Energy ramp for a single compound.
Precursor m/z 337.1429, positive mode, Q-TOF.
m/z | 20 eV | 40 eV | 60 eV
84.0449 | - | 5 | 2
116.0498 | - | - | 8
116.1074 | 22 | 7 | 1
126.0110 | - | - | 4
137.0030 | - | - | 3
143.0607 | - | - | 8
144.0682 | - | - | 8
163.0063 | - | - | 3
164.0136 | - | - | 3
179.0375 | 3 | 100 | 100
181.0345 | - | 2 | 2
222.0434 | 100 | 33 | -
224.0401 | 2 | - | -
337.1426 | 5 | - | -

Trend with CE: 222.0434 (C10H9ClN3O+) dominant early, 179.0375 (C9H8ClN2+) dominant late.
1. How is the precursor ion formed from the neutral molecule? [M+H]+
2. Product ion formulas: 222.0434 C10H9ClN3O+; 179.0375 C9H8ClN2+; 116.1074 C6H14NO+
3. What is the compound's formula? C16H21ClN4O2
4. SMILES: CC1COCCCN1C(=O)NCc1nc2cccc(Cl)c2n1C
